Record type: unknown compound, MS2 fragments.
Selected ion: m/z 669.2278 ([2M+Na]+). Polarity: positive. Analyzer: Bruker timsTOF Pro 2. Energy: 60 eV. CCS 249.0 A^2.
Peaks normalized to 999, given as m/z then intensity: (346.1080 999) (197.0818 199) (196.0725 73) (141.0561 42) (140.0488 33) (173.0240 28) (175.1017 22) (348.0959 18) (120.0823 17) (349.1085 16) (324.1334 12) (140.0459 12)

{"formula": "C16H21NO4S", "smiles": "C1(CS(=O)(=O)C(C)C(=O)N2CCc3ccccc32)CCCO1", "name": "1-(2,3-dihydro-1H-indol-1-yl)-2-[(oxolan-2-yl)methanesulfonyl]propan-1-one"}
